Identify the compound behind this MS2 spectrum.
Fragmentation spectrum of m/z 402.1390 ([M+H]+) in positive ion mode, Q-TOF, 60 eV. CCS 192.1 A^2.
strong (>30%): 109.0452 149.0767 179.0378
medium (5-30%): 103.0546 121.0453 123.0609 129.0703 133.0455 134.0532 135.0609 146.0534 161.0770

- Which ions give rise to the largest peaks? 149.0767 C10H10F+; 146.0534 C10H7F+; 109.0452 C7H6F+
- m/z 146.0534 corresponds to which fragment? C10H7F+
- Identify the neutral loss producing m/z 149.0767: C11H12ClN3O2
- Formula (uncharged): C21H21ClFN3O2
- SMILES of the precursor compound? Cn1c(CNC(=O)C2(c3cccc(F)c3)CCOCC2)nc2cccc(Cl)c21
- What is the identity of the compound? N-[(7-chloro-1-methyl-1H-1,3-benzodiazol-2-yl)methyl]-4-(3-fluorophenyl)oxane-4-carboxamide
